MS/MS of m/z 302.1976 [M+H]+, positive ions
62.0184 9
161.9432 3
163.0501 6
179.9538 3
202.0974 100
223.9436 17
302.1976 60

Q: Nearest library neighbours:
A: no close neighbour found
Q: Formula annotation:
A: C16H23N5O
Q: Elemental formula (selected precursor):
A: C16H24N5O+
Q: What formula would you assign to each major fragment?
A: 202.0974 C11H12N3O+
Q: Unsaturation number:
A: 8
Q: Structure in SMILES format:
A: CC(CNC(=O)c1ccc2cc[nH]c2n1)N1CCN(C)CC1
Q: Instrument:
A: Orbitrap ID-X
Q: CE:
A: 20% (normalized)
